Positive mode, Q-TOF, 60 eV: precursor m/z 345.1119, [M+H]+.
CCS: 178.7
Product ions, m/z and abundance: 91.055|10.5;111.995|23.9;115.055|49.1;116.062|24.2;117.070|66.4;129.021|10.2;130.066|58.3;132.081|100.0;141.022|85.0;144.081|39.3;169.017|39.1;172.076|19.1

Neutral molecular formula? C17H17ClN4O2
Structure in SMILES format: n1cc(Cl)ccc1NC(=O)CN1Cc2ccccc2CC1C(N)=O
